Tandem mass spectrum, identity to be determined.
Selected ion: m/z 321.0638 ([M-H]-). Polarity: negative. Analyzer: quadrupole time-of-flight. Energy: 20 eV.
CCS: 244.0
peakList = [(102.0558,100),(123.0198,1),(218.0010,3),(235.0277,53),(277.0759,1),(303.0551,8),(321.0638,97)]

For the [M-H]- case the neutral comes to 321.0638 + 1.0073 = 322.0711 Da.
81 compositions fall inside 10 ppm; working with C15H15ClN2O4 (-3.0 ppm; RDBE 9).
Annotated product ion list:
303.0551 C15H12ClN2O3-, loss of water (H2O)
235.0277 C11H8ClN2O2-, loss of C4H6O2
102.0558 C4H8NO2-, loss of C11H6ClNO2
Give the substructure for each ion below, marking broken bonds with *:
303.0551 *C(=O)C(C)CNC(=O)Cc1coc(-c2ccc(Cl)cc2)n1
235.0277 *NC(=O)Cc1coc(-c2ccc(Cl)cc2)n1
102.0558 *NCC(C)C(=O)O
The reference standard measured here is 3-{2-[2-(4-chlorophenyl)-1,3-oxazol-4-yl]acetamido}-2-methylpropanoic acid, C15H15ClN2O4, c1cc(-c2nc(CC(=O)NCC(C)C(=O)O)co2)ccc1Cl.
